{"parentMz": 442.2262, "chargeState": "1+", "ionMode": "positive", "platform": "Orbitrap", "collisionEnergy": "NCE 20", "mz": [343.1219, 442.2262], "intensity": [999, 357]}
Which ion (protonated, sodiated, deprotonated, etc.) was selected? [M+H]+
Neutral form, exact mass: 441.2198
Possible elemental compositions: C12H31ClF3N9O3 (-0.3 ppm), C23H31N5O2S (-2.1 ppm), C22H36Cl2F3N (+2.8 ppm), C19H33F2NO8 (+3.4 ppm); 52 CHNOPSFCl formulas within 5 ppm
Formula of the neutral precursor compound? C23H31N5O2S
Identify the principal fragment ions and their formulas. 343.1219 C17H19N4O2S+
How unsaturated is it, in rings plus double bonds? 11
Translate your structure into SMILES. COc1ccccc1N1CCN(c2cc(SCC(=O)NC3CCCCC3)ncn2)CC1
Assigned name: N-CYCLOHEXYL-2-({6-[4-(2-METHOXYPHENYL)PIPERAZIN-1-YL]PYRIMIDIN-4-YL}SULFANYL)ACETAMIDE
